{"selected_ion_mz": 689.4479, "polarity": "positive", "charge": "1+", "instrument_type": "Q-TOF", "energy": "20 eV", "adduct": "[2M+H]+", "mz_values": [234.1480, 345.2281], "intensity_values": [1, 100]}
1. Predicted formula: C19H28N4O2
2. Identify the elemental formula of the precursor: C38H57N8O4+
3. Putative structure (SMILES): CCn1c(C)nnc1CN1CC(COc2ccccc2)OC(C)(C)C1
